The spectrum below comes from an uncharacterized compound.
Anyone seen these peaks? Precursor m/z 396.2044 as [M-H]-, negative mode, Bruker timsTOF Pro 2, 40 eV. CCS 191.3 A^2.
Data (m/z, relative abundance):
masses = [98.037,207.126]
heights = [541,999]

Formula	C21H27N5O3
Smiles	Cn1c(C2C(C3CC3)CCN2C(=O)NCc2cccc3c2CCOC3)n[nH]c1=O
